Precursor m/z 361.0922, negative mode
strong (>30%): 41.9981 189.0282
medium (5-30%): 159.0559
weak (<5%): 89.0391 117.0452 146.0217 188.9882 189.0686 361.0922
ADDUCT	[M-H]-
FORMULA	C17H13F3N4O2
FRAGMENTS	189.0282 C7H4F3N2O-; 159.0559 C9H7N2O-; 146.0217 C6H3F3N-; 117.0452 C7H5N2-; 41.9981 CNO-
DIAGNOSTIC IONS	41.9981 = cyanate
SMILES	O=C(NCCc1nnc(-c2ccccc2)o1)c1ccnc(C(F)(F)F)c1
INSTRUMENT	Orbitrap ID-X
COLLISION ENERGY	merged NCE 20/30/60
